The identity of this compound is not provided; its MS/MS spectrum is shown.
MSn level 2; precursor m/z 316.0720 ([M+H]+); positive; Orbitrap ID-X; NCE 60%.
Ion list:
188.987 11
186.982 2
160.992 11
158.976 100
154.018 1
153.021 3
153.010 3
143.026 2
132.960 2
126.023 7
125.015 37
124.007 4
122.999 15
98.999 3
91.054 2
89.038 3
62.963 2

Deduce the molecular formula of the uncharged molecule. C12H15Cl2N5O. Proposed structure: n1c(NCc2cc(Cl)cc(Cl)c2OC)nnn1CCC.
